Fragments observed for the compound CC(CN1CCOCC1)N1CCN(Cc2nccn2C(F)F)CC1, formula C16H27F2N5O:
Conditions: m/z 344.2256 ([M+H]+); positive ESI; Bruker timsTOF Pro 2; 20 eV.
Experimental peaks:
344.2262/100% C16H28F2N5O+; 257.1578/76% C12H19F2N4+; 226.1919/7% C12H24N3O+; 141.1395/2% C8H17N2+; 139.1236/3% C8H15N2+; 128.1074/57% C7H14NO+; 126.1156/4% C7H14N2+
Ion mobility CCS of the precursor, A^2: 178.1
